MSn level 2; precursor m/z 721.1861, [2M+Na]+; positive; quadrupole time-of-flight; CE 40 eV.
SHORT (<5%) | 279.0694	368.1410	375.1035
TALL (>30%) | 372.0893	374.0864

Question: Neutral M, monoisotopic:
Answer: 349.0993
Question: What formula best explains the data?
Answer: C17H17ClFN3O2
Question: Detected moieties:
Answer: amide; benzene ring; piperidine; aryl fluoride; aryl chloride
Question: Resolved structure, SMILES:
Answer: O=C(Nc1ccc(F)c(Cl)c1)C1CCN(C(=O)c2ccc[nH]2)CC1
